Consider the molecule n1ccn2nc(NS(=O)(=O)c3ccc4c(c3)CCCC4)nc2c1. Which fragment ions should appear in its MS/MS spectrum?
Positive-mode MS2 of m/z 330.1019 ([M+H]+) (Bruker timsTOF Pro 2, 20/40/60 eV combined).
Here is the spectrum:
ABUNDANT (over 30%): 330.1025. LESS ABUNDANT (5 to 30%): 91.0546; 115.0546; 116.0623; 129.0699; 131.0859; 135.0542; 154.0654; 264.1246. LOW ABUNDANCE (up to 5%): 171.0917; 198.0087; 222.0846.
